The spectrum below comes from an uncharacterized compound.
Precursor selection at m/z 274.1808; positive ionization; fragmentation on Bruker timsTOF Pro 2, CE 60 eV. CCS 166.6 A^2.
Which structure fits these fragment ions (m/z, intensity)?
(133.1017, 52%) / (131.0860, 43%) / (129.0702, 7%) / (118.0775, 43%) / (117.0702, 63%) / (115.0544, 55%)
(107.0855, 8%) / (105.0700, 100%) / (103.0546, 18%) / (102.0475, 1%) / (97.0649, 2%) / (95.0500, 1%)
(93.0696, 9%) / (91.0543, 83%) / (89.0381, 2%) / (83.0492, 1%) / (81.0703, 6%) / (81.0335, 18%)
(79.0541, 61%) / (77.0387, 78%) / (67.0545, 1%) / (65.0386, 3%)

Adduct [M+H]+ -> M = 274.1808 - 1.0073 = 273.1735 Da
My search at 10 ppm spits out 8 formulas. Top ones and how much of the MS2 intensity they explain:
C10H23N7S -0.2 ppm, 68%
C17H23NO2 +2.4 ppm, 99%
C7H21F2N7O2 +3.8 ppm, 26%
C10H20FN7O +8.0 ppm, 71%
With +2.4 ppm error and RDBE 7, C17H23NO2 fits the fragments better than the alternatives.
My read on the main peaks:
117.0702 C9H9+, loss of C8H15NO2
105.0700 C8H9+, loss of C9H15NO2
91.0543 C7H7+, loss of C10H17NO2; benzyl/tropylium
79.0541 C6H7+, loss of C11H17NO2
77.0387 C6H5+, loss of C11H19NO2; phenyl
Each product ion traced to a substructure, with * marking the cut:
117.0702 *Cc1cc(C)cc(C)c1
105.0700 *c1cc(C)cc(C)c1
All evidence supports C17H23NO2 with the connectivity Cc1cc(C)cc(CCNC(=O)C2CC3CCC2O3)c1.
